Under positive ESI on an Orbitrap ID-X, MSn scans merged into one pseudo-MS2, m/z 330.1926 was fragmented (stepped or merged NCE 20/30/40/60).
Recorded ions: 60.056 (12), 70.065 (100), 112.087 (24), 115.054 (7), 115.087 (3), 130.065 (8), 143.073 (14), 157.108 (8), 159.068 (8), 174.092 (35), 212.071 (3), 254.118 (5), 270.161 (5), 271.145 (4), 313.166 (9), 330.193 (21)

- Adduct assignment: [M+H]+
- Possible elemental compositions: C17H23N5O2 (+0.5 ppm), C12H26F3N5S (-2.4 ppm), C12H24ClN9 (+3.1 ppm); 13 CHNOPSFCl formulas within 5 ppm
- Identify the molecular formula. C17H23N5O2
- Determine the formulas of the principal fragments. 313.166 C17H21N4O2+; 174.092 C11H12NO+; 157.108 C6H13N4O+; 143.073 C10H9N+; 130.065 C9H8N+; 112.087 C5H10N3+; 70.065 C4H8N+; 60.056 CH6N3+
- Predicted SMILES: COc1cc(NC(=O)C(N)CCCN=C(N)N)cc2ccccc12
- Molecule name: H-Arg-4MbetaNA
